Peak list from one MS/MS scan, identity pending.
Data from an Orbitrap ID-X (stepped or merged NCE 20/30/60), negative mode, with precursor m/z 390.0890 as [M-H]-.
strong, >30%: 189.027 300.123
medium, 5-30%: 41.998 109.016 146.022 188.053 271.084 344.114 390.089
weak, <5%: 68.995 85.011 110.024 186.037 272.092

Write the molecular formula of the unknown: C19H16F3N3OS
Report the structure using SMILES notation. Cc1sc(CCNC(=O)c2ccc(C(F)(F)F)nc2)nc1-c1ccccc1
